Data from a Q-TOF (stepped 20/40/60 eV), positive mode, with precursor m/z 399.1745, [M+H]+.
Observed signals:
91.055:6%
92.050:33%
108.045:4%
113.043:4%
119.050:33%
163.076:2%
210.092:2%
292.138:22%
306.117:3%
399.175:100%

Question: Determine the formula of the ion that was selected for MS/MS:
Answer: C22H27N2O3S+
Question: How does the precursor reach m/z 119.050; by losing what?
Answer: C14H20N2O2S
Question: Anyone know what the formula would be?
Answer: C22H26N2O3S
Question: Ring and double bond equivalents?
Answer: 11
Question: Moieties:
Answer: amide; benzene ring; morpholine
Question: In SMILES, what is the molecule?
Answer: Cc1ccc(C(=O)N2CCOC3(CCS(=O)(=Nc4ccccc4)CC3)C2)cc1
Question: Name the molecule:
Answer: 4-(4-methylbenzoyl)-9-(phenylimino)-1-oxa-9lambda6-thia-4-azaspiro[5.5]undecan-9-one
